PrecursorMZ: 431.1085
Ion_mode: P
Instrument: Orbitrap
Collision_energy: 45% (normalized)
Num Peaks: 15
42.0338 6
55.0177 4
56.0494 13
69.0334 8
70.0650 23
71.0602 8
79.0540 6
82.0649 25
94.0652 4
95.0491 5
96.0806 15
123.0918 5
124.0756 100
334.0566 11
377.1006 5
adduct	[M+H]+
precursor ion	C21H18ClF2N4O2+
formula	C21H17ClF2N4O2
smiles	C=CC(=O)N1CCN(c2ncnc3c(F)c(-c4c(O)cccc4F)c(Cl)cc23)CC1
